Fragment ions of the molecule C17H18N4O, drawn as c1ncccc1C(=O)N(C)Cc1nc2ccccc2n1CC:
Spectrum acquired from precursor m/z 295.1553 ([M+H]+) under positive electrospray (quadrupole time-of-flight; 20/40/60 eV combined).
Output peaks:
major (above 30% of base peak) at m/z 159.0923 [C10H11N2+] / 295.1558 [C17H19N4O+].
moderate (5-30%) at m/z 78.0341 [C5H4N+] / 91.0546 / 92.0499 / 106.0292 [C6H4NO+] / 118.0634 / 119.0625 [C7H7N2+] / 131.0609 [C8H7N2+].
minor (below 5%) at m/z 77.0389 [C6H5+] / 104.0499 / 117.0574 / 133.0753 [C8H9N2+] / 144.0683 [C9H8N2+] / 252.1132.
CCS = 171.2
